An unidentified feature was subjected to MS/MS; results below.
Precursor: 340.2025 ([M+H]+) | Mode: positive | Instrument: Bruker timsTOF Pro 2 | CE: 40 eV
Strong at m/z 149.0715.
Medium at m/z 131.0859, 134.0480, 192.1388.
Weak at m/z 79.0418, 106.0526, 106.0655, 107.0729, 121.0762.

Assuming [M+H]+, what neutral mass results? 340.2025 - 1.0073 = 339.1952 Da.
formula_candidates=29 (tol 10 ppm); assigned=C20H25N3O2; error=+1.6 ppm; rdbe=10
The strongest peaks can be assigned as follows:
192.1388 C12H18NO+, loss of C8H8N2O
149.0715 C8H9N2O+, loss of C12H17NO
134.0480 C7H6N2O+, loss of C13H20NO
131.0859 C10H11+, loss of C10H15N3O2
121.0762 C7H9N2+, loss of C13H17NO2
Observed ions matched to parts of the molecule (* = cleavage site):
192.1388 *N1CCOC(CCc2ccccc2)C1
149.0715 *C(=O)NC(C)c1ccncc1
134.0480 *C(=O)NC(*)c1ccncc1
131.0859 *CC(*)CCc1ccccc1
Formula C20H25N3O2 - structure CC(NC(=O)N1CCOC(CCc2ccccc2)C1)c1ccncc1.
